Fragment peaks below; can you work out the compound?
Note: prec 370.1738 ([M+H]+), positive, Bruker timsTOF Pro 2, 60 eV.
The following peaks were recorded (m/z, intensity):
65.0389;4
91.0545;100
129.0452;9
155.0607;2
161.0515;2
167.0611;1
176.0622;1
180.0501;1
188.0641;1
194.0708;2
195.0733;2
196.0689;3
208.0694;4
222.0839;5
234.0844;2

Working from [M+H]+: M = 370.1738 - 1.0073 = 369.1665 Da.
Candidates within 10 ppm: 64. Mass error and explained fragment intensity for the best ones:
C16H19N9O2 +1.0 ppm, 100%
C19H26F2NO2P -1.1 ppm, 100%
C21H21F2N3O +3.4 ppm, 100%
Candidates C21H21F2N3O and C16H19N9O2 explain the spectrum equally; C21H21F2N3O is correct (+3.4 ppm, RDBE 12).
Fragment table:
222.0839 C11H10F2N3+, loss of C10H12O
208.0694 C10H8F2N3+, loss of C11H14O
196.0689 C9H8F2N3+, loss of C12H14O
129.0452 C8H5N2+, loss of C13H17F2NO
91.0545 C7H7+, loss of C14H15F2N3O; benzyl/tropylium
65.0389 C5H5+, loss of C16H17F2N3O
Q: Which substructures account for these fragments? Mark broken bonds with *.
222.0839 *CN(C*)c1nc(C(F)F)nc2ccccc12
196.0689 *N(*)c1nc(C(F)F)nc2ccccc12
129.0452 *c1nc(*)c2ccccc2n1
91.0545 *Cc1ccccc1
The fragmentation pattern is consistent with FC(F)c1nc(N(Cc2ccccc2)CC2CCCO2)c2ccccc2n1, formula C21H21F2N3O.
